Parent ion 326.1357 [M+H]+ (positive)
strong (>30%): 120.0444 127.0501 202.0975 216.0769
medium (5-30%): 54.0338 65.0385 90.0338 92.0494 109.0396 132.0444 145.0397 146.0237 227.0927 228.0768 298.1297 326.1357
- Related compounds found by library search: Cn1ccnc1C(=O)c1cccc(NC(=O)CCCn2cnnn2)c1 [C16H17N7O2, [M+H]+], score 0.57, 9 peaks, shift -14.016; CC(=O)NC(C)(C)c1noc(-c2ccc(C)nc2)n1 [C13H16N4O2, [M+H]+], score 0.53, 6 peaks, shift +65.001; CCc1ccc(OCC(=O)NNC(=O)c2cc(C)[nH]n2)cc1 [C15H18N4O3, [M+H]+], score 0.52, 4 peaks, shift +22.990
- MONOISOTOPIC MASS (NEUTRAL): 325.1287
- Formulas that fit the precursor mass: C11H20FN3O7 (-0.3 ppm), C15H15N7O2 (-0.9 ppm), C13H28NO2PS2 (-4.6 ppm); 23 CHNOPSFCl formulas within 5 ppm
- Best-fit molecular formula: C15H15N7O2
- Structure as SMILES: Cn1ccnc1C(=O)c1ccc(NC(=O)CCn2cnnn2)cc1
- Instrument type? Orbitrap ID-X, MSn scans merged into one pseudo-MS2
- CE: merged NCE 20/30/40/60
